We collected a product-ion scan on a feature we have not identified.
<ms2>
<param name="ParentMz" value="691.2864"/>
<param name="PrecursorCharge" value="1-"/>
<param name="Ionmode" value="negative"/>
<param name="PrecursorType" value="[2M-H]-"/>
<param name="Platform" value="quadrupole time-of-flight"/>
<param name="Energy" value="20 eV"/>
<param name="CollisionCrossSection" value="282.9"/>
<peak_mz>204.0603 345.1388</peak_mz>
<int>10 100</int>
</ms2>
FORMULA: C17H22N4O2S
NAME: 3-[5-(3,5-dimethylphenyl)-1,3,4-thiadiazol-2-yl]-1-[(3-hydroxycyclopentyl)methyl]urea
SMILES: Cc1cc(C)cc(-c2nnc(NC(=O)NCC3CCC(O)C3)s2)c1
